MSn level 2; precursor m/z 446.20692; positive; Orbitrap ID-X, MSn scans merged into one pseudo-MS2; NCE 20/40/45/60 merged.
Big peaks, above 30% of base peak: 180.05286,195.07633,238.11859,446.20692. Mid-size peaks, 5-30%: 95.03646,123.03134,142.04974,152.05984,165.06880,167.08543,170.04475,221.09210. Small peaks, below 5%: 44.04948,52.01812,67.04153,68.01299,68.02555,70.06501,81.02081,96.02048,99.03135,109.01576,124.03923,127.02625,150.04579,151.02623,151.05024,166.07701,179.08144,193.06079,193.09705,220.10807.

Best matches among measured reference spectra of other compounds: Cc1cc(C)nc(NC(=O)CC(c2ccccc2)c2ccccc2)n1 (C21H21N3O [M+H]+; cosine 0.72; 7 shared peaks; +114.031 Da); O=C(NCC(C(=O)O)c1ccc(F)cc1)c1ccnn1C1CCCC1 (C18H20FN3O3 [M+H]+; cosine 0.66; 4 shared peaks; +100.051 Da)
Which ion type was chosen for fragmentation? [M+H]+
Possible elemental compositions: C13H29ClF5N7O2 (+1.1 ppm), C26H27N3O4 (-1.2 ppm), C21H36ClN3OS2 (+1.8 ppm), C20H41Cl2NOS2 (-2.3 ppm), C18H34ClF2N3O3S (+4.3 ppm); 73 CHNOPSFCl formulas within 5 ppm
Deduce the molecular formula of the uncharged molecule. C26H27N3O4
Inferred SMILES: COc1cn2c(cc1=O)C(=O)N(CCNC(=O)CC(c1ccccc1)c1ccccc1)CC2
